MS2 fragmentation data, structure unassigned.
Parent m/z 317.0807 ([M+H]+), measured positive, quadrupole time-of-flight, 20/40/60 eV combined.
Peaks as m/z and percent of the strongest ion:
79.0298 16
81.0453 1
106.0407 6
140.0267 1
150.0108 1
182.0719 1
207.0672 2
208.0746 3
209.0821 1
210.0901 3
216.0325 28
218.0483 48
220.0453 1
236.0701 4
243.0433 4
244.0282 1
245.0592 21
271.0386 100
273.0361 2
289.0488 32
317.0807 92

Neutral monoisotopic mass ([M+H]+): 317.0807 - 1.0073 = 316.0734 Da
Mass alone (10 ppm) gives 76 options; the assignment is C15H13ClN4O2, error +2.3 ppm, RDBE 11.
Going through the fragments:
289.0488 C13H10ClN4O2+, loss of ethylene (C2H4)
271.0386 C13H8ClN4O+, loss of ethanol (C2H6O)
245.0592 C12H10ClN4+, loss of C3H4O2
243.0433 C12H8ClN4+, loss of C3H6O2
Cleavage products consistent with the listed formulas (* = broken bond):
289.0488 *OC(=O)Nc1c(-c2ccc(Cl)cc2)nc2ncccn12
271.0386 *C(=O)Nc1c(-c2ccc(Cl)cc2)nc2ncccn12
245.0592 *Nc1c(-c2ccc(Cl)cc2)nc2ncccn12
243.0433 *Nc1c(-c2ccc(Cl)cc2)nc2ncccn12
ID: CCOC(=O)Nc1c(-c2ccc(Cl)cc2)nc2ncccn12  FORMULA: C15H13ClN4O2
